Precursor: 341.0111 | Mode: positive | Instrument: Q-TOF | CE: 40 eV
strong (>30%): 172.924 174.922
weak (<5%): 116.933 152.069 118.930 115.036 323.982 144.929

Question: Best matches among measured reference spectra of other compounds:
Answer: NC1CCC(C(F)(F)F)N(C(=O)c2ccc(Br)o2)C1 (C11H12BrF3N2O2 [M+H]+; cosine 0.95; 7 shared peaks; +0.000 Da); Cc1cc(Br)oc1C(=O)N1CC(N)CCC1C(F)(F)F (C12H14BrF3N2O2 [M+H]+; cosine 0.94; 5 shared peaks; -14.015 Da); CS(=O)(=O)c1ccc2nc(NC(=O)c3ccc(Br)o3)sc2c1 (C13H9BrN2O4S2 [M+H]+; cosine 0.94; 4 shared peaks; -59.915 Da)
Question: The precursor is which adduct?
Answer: [M+H]+
Question: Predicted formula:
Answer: C11H12BrF3N2O2
Question: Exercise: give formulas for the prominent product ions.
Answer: 172.924 C5H2BrO2+
Question: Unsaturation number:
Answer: 5
Question: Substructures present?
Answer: amide, primary amine, piperidine, furan, trifluoromethyl, aryl bromide
Question: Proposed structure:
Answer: NC1CCC(C(F)(F)F)N(C(=O)c2occc2Br)C1
